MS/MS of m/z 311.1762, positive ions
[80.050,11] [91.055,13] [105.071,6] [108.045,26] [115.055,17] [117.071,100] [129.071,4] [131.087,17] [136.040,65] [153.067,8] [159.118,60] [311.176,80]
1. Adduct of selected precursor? [M+H]+
2. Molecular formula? C19H22N2O2
3. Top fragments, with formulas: 159.118 C12H15+, 136.040 C7H6NO2+, 117.071 C9H9+, 115.055 C9H7+, 108.045 C6H6NO+
4. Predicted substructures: amide, benzene ring
5. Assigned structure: O=C(NCC1CCc2ccccc2CC1)c1ncoc1C1CC1
6. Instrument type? Bruker timsTOF Pro 2
7. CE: 20/40/60 eV combined
8. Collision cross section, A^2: 175.1
